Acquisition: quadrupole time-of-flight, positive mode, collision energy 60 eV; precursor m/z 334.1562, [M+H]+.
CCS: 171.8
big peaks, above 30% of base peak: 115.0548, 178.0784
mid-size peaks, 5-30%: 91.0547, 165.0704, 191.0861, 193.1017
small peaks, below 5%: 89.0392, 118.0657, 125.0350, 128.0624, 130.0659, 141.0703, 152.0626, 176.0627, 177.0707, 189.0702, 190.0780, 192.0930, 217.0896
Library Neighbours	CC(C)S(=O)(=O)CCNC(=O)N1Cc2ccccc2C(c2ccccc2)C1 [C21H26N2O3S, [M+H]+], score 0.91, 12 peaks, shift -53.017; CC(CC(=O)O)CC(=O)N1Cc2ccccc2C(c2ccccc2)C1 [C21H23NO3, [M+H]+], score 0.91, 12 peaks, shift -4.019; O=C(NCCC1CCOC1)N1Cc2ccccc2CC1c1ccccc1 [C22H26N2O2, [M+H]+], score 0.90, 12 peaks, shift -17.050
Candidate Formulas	C18H24NO3P (-1.4 ppm), C20H19N3O2 (+3.6 ppm), C25H19N (-8.5 ppm); 47 CHNOPSFCl formulas within 10 ppm
Formula	C20H19N3O2
Fragments	193.1017 C15H13+; 192.0930 C15H12+; 191.0861 C15H11+; 178.0784 C14H10+; 165.0704 C13H9+; 125.0350 C5H5N2O2+; 115.0548 C9H7+; 91.0547 C7H7+
Smiles	Cc1cc(NC(=O)N2Cc3ccccc3C(c3ccccc3)C2)no1
